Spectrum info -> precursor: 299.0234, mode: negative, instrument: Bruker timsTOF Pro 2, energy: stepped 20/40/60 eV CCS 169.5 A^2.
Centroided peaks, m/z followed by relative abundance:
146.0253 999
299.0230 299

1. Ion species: [M-H]-
2. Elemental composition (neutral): C15H9ClN2O3
3. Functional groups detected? carboxylic acid; benzene ring; aryl chloride
4. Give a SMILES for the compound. O=C(O)c1ccccc1-c1nnc(-c2cccc(Cl)c2)o1
